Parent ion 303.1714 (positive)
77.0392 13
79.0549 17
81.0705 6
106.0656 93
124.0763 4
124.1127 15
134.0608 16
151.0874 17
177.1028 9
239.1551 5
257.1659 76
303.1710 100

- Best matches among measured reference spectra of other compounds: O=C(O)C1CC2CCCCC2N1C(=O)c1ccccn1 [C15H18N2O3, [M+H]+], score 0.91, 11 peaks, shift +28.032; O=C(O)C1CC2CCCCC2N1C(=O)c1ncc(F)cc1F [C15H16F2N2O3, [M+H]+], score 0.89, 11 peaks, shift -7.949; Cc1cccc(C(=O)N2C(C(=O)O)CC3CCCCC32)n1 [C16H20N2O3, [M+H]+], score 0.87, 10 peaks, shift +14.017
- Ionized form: [M+H]+
- Monoisotopic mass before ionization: 302.1630
- Candidate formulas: C16H27ClO3 (-2.5 ppm), C17H22N2O3 (+3.6 ppm), C15H24F2N2S (+4.3 ppm), C15H19FN6 (-4.6 ppm), C10H19FN8O2 (+8.7 ppm); 23 CHNOPSFCl formulas within 10 ppm
- Which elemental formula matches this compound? C17H22N2O3
- What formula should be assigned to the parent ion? C17H23N2O3+
- Precursor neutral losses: CH2O2 (formic acid (or H2O + CO)) to 257.1659
- From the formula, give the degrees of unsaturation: 8
- Write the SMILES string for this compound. CCc1ccnc(C(=O)N2C(C(=O)O)CC3CCCCC32)c1
- Which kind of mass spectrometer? Bruker timsTOF Pro 2
- CE: stepped 20/40/60 eV
- Collision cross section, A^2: 170.0
